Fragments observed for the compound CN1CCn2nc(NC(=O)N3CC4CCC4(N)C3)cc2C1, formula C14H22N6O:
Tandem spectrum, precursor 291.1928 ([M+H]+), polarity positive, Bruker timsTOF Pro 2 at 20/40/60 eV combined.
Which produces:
intense, 30-100% | 96.081, 113.108, 122.035, 179.093, 274.167, 291.193
moderate, 5-30% | 77.039, 79.054, 80.049, 81.057, 97.040, 136.051, 139.087, 232.120
faint, 0-5% | 68.050, 70.065, 85.039, 94.065, 153.115, 189.076
